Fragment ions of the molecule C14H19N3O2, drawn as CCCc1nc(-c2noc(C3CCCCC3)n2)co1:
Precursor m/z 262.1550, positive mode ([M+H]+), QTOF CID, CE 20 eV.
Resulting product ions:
[83.0862,100%] (C6H11+)
[111.0810,14%]
[152.0823,28%] (C7H10N3O+)
[165.1025,7%]
[262.1555,94%] (C14H20N3O2+)
Ion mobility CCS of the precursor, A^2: 168.8
